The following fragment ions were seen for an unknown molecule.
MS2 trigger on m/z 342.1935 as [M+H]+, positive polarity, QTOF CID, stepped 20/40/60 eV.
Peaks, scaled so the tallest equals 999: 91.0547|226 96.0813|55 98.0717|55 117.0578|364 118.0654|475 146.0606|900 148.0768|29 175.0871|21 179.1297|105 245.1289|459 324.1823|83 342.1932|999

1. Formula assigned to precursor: C18H24N5O2+
2. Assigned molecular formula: C18H23N5O2
3. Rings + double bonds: 10
4. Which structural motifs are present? amide; alcohol; pyridine; piperidine
5. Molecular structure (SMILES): Cn1cnnc1CC1(O)CCCN(C(=O)c2cccnc2C2CC2)C1
